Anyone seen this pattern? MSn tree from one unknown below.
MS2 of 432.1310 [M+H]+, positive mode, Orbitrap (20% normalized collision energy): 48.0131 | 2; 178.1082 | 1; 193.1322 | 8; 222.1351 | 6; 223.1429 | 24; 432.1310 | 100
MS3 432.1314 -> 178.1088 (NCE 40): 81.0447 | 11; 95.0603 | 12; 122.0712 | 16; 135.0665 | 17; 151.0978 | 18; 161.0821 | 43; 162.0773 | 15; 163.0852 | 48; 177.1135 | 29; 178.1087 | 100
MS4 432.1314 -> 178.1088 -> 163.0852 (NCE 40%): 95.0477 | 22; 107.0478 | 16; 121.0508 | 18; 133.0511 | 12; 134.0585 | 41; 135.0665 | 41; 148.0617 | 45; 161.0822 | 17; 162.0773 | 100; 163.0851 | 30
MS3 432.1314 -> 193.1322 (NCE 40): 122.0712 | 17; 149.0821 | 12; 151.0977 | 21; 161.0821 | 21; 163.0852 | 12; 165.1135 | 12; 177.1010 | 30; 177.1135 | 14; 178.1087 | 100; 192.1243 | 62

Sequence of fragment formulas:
C17H21F3N5O3S+ -(C9H9F3O3S)-> C8H12N5+ -(CH3)-> C7H9N5+
C17H21F3N5O3S+ -(C8H6F3O3S)-> C9H15N5+
Formula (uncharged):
C17H20F3N5O3S
Proposed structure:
c1(NS(=O)(=O)c2cccc(C(F)(F)F)c2)cnc(N2CCOCC2)nc1N(C)C
